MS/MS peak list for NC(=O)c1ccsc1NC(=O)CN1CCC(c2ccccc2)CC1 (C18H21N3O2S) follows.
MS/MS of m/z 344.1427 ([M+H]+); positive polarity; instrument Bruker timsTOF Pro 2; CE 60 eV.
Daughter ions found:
major, > 30 % at m/z 91.0552 [C7H7+], 103.0551 [C8H7+], 131.0863 [C10H11+], 174.1286 [C12H16N+].
moderate, 5–30 % at m/z 70.0666 [C4H8N+], 77.0395 [C6H5+], 115.0552 [C9H7+], 116.0627 [C9H8+], 129.0704 [C10H9+].
minor, ≤ 5 % at m/z 128.0623 [C10H8+], 138.0014 [C6H4NOS+], 159.1045 [C11H13N+].
Ion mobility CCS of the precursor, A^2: 190.1
